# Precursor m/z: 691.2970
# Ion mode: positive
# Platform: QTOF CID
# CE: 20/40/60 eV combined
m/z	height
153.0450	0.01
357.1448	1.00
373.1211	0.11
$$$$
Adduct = [2M+Na]+
Neutral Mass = 334.1542
Formula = C18H18N6O
Groups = amide; pyridine; piperidine
Smiles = O=C(NC1CCCN(c2cccnn2)C1)c1nccc2cccnc12
Name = N-[1-(pyridazin-3-yl)piperidin-3-yl]-1,7-naphthyridine-8-carboxamide
